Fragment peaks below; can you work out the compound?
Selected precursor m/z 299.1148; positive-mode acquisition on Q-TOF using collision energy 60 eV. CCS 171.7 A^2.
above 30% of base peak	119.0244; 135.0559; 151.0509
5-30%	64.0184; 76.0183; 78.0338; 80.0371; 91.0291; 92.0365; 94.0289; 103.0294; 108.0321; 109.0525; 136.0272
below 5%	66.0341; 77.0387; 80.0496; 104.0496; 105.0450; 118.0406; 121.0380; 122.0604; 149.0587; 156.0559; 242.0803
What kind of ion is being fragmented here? [M+H]+
Give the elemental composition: C15H14N4O3
Top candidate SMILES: CCOc1cccnc1-c1nc(-c2ccnc(OC)c2)no1
Compound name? 3-ethoxy-2-[3-(2-methoxypyridin-4-yl)-1,2,4-oxadiazol-5-yl]pyridine
